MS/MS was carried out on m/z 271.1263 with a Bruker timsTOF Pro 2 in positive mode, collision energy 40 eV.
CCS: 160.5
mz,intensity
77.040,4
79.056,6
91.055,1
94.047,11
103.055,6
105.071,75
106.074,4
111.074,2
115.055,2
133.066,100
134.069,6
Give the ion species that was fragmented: [M+H]+. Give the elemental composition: C13H16F2N2O2. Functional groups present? amide; primary amine; benzene ring. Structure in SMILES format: NCC(F)(F)CNC(=O)C1CCOc2ccccc21. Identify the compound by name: N-(3-amino-2,2-difluoropropyl)-3,4-dihydro-2H-1-benzopyran-4-carboxamide.
